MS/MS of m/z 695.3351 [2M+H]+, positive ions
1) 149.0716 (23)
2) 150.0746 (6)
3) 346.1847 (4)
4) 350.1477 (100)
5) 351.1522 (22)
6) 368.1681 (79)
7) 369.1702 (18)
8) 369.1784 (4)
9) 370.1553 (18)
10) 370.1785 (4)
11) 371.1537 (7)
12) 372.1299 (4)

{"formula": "C21H21N3O2", "precursor_ion": "C42H43N6O4+", "fragments": "149.0716 C8H9N2O+", "smiles": "Cc1cccc(N(C)C(=O)Cc2cccc(OCc3cccnc3)c2)n1", "instrument": "Bruker timsTOF Pro 2", "collision_energy": "stepped 20/40/60 eV", "ccs": "258.7"}
